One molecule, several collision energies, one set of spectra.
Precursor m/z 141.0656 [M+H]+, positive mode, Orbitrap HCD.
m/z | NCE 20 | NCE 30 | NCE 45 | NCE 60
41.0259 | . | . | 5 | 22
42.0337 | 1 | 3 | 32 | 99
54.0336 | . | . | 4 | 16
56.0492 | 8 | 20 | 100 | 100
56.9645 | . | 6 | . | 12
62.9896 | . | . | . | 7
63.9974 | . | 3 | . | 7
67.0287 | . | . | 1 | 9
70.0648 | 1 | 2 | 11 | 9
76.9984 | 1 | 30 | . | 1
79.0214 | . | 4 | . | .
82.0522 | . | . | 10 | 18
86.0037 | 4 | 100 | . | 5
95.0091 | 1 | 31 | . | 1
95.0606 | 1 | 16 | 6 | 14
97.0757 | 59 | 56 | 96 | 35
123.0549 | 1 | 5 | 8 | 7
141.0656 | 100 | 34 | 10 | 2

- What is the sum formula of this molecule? C6H8N2O2
- Write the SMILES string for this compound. Cc1n[nH]c(C)c1C(=O)O
